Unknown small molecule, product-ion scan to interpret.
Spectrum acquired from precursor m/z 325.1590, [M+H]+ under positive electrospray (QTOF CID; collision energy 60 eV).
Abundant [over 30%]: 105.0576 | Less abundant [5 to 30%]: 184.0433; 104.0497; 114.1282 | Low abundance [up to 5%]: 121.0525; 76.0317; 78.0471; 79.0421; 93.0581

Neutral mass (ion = [M+H]+): 325.1590 - 1.0073 = 324.1517 Da.
The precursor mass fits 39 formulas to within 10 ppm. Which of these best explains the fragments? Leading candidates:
C14H18F2N6O +2.2 ppm, 94%
C16H24N2O3S +3.0 ppm, 94%
C17H17FN6 +5.7 ppm, 92%
C10H25N6O2PS +6.1 ppm, 89%
C9H21FN8O2S +7.7 ppm, 83%
Fragment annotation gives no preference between C16H24N2O3S and C14H18F2N6O; C16H24N2O3S is the formula (+3.0 ppm, RDBE 6).
Assigned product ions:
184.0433 C8H10NO2S+, loss of C8H15NO
121.0525 C7H7NO+, loss of C9H18NO2S
114.1282 C7H16N+, loss of C9H9NO3S
105.0576 C7H7N+, loss of C9H18NO3S
104.0497 C7H6N+, loss of C9H19NO3S
78.0471 C6H6+, loss of C10H19N2O3S
76.0317 C6H4+, loss of C10H21N2O3S
Pretty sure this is CC1CCCN(C(=O)CNc2ccc(S(C)(=O)=O)cc2)CC1 - formula checks out as C16H24N2O3S.
